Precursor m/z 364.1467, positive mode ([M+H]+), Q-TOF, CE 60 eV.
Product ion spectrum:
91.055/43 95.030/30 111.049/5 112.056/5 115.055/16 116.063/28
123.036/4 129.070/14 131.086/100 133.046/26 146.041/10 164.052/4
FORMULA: C21H18FN3O2
GROUPS: amide, benzene ring, aryl fluoride
SMILES: Cc1ccc2c(c1)CCC2NC(=O)c1ccc(=O)n(-c2ccc(F)cc2)n1
NAME: 1-(4-fluorophenyl)-N-(5-methyl-2,3-dihydro-1H-inden-1-yl)-6-oxo-1,6-dihydropyridazine-3-carboxamide
